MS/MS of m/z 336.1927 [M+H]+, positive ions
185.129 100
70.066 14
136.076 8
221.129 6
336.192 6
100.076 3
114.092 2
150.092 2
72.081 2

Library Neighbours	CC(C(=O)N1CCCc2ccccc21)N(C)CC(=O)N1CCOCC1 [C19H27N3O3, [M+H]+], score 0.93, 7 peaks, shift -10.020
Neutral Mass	335.1845
Formula	C17H25N3O4
Precursor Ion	C17H26N3O4+
Groups	amide; methoxy; tertiary amine; benzene ring; morpholine
Smiles	COc1cccc(NC(=O)C(C)N(C)CC(=O)N2CCOCC2)c1
Instrument	Bruker timsTOF Pro 2
Collision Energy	20/40/60 eV combined
Ccs	186.5
